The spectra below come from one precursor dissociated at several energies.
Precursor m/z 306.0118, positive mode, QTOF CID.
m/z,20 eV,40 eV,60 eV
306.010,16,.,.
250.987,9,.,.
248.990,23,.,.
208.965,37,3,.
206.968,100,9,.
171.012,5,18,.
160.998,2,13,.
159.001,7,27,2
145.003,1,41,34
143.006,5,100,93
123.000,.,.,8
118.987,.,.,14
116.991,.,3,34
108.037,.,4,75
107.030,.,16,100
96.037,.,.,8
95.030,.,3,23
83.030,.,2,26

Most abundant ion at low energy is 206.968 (C7H5ClFO2S+); at high energy it is 107.030 (C7H4F+).
Q: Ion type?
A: [M+H]+
Q: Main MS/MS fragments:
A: 206.968 C7H5ClFO2S+, 143.006 C7H5ClF+, 108.037 C7H5F+, 107.030 C7H4F+, 95.030 C6H4F+
Q: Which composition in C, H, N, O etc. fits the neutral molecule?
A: C10H9ClFN3O3S
Q: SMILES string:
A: Cc1cc(S(=O)(=O)Nc2nonc2C)c(Cl)cc1F
